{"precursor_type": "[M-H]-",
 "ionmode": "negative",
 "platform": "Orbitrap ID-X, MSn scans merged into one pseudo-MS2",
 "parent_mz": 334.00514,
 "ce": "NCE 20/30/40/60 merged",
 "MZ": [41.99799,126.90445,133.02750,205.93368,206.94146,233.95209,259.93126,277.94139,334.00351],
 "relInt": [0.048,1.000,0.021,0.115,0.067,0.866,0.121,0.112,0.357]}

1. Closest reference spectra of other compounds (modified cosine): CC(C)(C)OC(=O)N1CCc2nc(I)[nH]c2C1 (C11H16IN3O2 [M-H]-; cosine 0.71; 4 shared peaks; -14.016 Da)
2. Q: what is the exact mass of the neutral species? 335.0131
3. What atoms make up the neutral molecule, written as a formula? C10H14IN3O2
4. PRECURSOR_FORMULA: C10H13IN3O2-
5. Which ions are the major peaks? 277.94139 C6H5IN3O2-, 259.93126 C6H3IN3O-, 233.95209 C5H5IN3-, 205.93368 C4H3IN2-, 126.90445 I-
6. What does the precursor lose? C4H8 (butene) to 277.94139, C5H8O2 (a Boc group, as isobutene + CO2) to 233.95209
7. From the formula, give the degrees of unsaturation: 5
8. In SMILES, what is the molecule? CC(C)(C)OC(=O)N1Cc2[nH]nc(I)c2C1
